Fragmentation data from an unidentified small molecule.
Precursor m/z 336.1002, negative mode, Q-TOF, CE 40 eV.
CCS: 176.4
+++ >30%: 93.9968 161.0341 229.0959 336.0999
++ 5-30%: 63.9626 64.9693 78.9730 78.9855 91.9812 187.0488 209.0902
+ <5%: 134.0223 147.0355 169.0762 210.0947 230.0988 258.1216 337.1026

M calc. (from [M-H]-): 336.1002 + 1.0073 = 337.1075 Da
Accurate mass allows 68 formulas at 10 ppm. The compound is C13H18F3N3O2S (+0.9 ppm, 5 rings plus double bonds).
Sub-formulas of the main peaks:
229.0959 C11H12F3N2-, loss of C2H5NO2S
161.0341 C6H4F3N2-, loss of C7H13NO2S
93.9968 CH4NO2S-, loss of C12H13F3N2
91.9812 CH2NO2S-, loss of C12H15F3N2
78.9855 CH3O2S-, loss of C12H14F3N3
Likely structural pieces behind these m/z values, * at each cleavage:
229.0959 *C1CCCN(c2cc(C(F)(F)F)ccn2)C1
161.0341 *N(*)c1cc(C(F)(F)F)ccn1
93.9968 *NS(C)(=O)=O
91.9812 *NS(C)(=O)=O
This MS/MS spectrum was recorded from CS(=O)(=O)NCC1CCCN(c2cc(C(F)(F)F)ccn2)C1, which has the formula C13H18F3N3O2S.
